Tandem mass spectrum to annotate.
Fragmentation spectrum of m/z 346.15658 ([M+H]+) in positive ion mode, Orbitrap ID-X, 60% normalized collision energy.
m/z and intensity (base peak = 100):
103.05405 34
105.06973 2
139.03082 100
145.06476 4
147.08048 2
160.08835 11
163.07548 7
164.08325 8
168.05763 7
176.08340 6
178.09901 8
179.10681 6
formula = C20H24ClNO2
smiles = COc1cc2c(cc1OC)C(C)N(CCc1ccc(Cl)cc1)CC2
